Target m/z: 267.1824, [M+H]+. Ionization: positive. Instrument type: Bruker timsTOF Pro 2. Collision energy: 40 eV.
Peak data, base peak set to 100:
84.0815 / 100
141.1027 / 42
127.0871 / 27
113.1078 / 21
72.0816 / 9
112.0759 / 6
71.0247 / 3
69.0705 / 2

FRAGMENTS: 141.1027 C7H13N2O+; 127.0871 C6H11N2O+; 113.1078 C6H13N2+; 84.0815 C5H10N+; 72.0816 C4H10N+
FORMULA: C13H22N4O2
SMILES: CC(C)(C)c1nnc(CNC2C(=O)NCC2(C)C)o1
NAME: 3-{[(5-tert-butyl-1,3,4-oxadiazol-2-yl)methyl]amino}-4,4-dimethylpyrrolidin-2-one
